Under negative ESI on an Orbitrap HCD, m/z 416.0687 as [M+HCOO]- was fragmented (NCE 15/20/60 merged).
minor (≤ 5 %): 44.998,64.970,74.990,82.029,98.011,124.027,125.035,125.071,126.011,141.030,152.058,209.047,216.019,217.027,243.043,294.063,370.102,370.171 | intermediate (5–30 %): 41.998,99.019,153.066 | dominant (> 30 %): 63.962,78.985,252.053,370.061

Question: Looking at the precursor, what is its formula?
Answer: C16H19ClN3O6S-
Question: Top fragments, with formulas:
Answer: 41.998 CNO-
Question: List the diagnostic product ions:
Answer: 41.998 = cyanate
Question: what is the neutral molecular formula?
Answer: C15H18ClN3O4S
Question: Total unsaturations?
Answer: 8
Question: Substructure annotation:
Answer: amide, urea, benzene ring, aryl chloride
Question: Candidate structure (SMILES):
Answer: O=C(CN1CCN(c2cccc(Cl)c2)C1=O)NC1CCS(=O)(=O)C1
